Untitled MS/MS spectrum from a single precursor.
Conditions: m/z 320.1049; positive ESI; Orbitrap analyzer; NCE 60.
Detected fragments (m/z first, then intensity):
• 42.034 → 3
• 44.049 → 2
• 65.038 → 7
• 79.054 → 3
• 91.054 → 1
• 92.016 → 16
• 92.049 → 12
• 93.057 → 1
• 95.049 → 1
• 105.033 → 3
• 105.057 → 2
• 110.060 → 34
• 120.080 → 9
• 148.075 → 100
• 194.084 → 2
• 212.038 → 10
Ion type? [M+H]+
What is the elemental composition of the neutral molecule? C15H17N3O3S
Identify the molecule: 4-(dimethylsulfamoyl)-N-(pyridin-2-ylmethyl)benzamide
What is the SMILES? CN(C)S(=O)(=O)c1ccc(C(=O)NCc2ccccn2)cc1
